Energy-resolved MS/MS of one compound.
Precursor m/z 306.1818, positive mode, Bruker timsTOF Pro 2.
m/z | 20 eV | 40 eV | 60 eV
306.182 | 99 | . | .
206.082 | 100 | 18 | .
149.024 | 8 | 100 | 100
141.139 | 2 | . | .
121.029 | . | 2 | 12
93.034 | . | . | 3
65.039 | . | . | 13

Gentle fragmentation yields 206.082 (C11H12NO3+) as the main ion, while stronger fragmentation makes 149.024 (C8H5O3+) the main ion.
1. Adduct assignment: [M+H]+
2. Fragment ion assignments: 206.082 C11H12NO3+; 149.024 C8H5O3+; 121.029 C7H5O2+; 65.039 C5H5+
3. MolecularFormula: C16H23N3O3
4. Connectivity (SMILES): CC(CNC(=O)c1cccc2c1OCO2)N1CCN(C)CC1
5. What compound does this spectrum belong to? N-[2-(4-methylpiperazin-1-yl)propyl]-1,3-dioxaindane-4-carboxamide
